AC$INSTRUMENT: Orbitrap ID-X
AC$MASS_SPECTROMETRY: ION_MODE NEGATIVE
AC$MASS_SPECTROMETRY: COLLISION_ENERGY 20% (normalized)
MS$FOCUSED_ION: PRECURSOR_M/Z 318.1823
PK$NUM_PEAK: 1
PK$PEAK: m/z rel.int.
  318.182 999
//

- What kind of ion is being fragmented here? [M-H]-
- Calc. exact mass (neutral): 319.1896
- Candidate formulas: C17H25N3O3 (0.0 ppm), C15H27F2N3S (+0.6 ppm), C12H26ClN7O (+2.6 ppm), C11H26N7O2P (+3.2 ppm), C14H26FN3O4 (-3.6 ppm); 8 CHNOPSFCl formulas within 5 ppm
- Suggest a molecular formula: C17H25N3O3
